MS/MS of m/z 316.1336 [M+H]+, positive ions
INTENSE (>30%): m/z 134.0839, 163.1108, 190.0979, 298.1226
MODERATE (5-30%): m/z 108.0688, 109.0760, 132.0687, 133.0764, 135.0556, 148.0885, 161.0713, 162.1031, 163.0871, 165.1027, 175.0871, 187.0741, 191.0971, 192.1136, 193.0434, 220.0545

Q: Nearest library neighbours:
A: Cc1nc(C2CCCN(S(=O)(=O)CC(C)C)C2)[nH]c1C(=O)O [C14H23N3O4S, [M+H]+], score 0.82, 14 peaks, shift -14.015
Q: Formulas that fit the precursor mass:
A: C13H19ClFN5O (+0.3 ppm), C14H17N7S (-0.9 ppm), C13H27ClFNS2 (+1.8 ppm), C13H21N3O4S (+3.3 ppm), C11H24ClFN3O2P (-4.9 ppm); 45 CHNOPSFCl formulas within 10 ppm
Q: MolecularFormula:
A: C13H21N3O4S
Q: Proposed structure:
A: CCCS(=O)(=O)N1CCCC(c2nc(C(=O)O)c(C)[nH]2)C1
Q: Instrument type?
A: Bruker timsTOF Pro 2
Q: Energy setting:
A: 40 eV
Q: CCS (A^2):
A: 170.8
